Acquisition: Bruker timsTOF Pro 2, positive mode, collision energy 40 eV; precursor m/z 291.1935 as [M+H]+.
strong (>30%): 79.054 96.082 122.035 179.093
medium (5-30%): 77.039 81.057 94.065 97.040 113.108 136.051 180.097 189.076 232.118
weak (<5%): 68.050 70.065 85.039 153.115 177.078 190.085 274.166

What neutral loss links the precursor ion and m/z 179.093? C6H12N2. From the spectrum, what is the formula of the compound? C14H22N6O. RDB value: 7. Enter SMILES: CN1CCn2nc(NC(=O)N3CC4CCC4(N)C3)cc2C1.
